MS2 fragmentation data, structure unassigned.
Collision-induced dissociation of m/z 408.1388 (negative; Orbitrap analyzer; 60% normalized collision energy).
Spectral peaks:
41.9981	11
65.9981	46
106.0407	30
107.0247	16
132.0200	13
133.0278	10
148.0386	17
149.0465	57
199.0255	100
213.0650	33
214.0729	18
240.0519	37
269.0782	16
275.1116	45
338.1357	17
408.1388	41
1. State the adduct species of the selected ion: [M-H]-
2. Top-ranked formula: C17H18F3N7O2
3. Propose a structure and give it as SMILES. Cc1c(C(=O)N2CCN(CC(F)(F)F)CC2)cnn1-c1nn2cccc2c(=O)[nH]1
